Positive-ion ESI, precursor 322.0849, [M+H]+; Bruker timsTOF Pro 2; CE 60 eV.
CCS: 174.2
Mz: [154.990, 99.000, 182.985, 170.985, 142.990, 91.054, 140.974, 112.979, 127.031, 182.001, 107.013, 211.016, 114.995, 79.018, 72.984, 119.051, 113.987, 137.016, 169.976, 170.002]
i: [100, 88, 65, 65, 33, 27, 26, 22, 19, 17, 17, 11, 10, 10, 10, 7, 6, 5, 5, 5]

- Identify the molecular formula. C16H16ClNO4
- Identify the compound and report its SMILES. C#CC1COCCN1C(=O)c1cc(Cl)c2c(c1)OCCCO2
